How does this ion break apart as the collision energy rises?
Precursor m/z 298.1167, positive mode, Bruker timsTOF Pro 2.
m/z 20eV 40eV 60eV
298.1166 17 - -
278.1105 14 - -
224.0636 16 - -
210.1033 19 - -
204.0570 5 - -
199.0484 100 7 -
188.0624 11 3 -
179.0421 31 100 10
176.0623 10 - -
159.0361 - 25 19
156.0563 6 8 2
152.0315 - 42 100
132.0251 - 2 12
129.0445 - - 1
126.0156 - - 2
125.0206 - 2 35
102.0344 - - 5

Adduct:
[M+H]+
Can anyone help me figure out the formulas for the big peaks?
278.1105 C14H14F2N3O+, 224.0636 C10H8F2N3O+, 199.0484 C9H6F3N2+
Anyone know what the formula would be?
C14H14F3N3O
Molecular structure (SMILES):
N#Cc1cc(NCC(=O)NCC2CC2)ccc1C(F)(F)F
What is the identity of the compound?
2-{[3-cyano-4-(trifluoromethyl)phenyl]amino}-N-(cyclopropylmethyl)acetamide
